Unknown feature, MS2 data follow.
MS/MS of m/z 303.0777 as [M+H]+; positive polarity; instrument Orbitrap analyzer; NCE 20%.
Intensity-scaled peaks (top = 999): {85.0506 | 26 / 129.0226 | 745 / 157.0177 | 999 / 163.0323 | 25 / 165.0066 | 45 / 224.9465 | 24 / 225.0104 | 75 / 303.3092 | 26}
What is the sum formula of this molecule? C11H10N8OS
What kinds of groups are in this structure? amide, thioether, benzene ring
Structure, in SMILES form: O=C(CSc1nnnn1-c1ccccc1)Nc1ncn[nH]1
